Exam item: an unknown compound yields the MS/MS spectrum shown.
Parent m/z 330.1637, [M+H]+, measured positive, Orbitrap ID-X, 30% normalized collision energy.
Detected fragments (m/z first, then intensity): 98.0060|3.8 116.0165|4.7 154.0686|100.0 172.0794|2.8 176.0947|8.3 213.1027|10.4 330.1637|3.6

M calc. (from [M+H]+): 330.1637 - 1.0073 = 329.1564 Da
With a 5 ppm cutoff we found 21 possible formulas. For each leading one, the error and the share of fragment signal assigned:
C18H23N3OS +0.7 ppm, 100%
C8H21F2N9OS +1.9 ppm, 100%
C15H24FN3O2S -2.7 ppm, 92%
Coverage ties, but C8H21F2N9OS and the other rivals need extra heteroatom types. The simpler C18H23N3OS is right (+0.7 ppm; RDBE 9).
Annotated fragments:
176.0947 C10H12N2O+, loss of C8H12NS
154.0686 C8H12NS+, loss of C10H12N2O
98.0060 C4H4NS+, loss of C14H20N2O
Bond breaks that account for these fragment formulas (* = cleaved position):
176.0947 *Nc1ccc2c(c1)CCCC(=O)N2
154.0686 *Cc1csc(C(C)(C)C)n1
98.0060 *Cc1csc(*)n1
ID: CC(C)(C)c1nc(CNc2ccc3c(c2)CCCC(=O)N3)cs1  FORMULA: C18H23N3OS
